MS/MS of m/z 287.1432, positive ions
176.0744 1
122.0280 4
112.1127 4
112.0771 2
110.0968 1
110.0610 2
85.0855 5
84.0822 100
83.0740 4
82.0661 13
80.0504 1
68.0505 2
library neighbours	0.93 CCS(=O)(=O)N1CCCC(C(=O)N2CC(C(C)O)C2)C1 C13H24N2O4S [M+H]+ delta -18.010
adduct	[M+H]+
neutral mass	286.1351
formula	C13H22N2O3S
diagnostic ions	84.0822 = tetrahydropyridinium (piperidine type)
smiles	CCS(=O)(=O)N1CCCC(C(=O)NC(C)(C)C#C)C1
instrument	Bruker timsTOF Pro 2
collision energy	60 eV
ccs	159.1
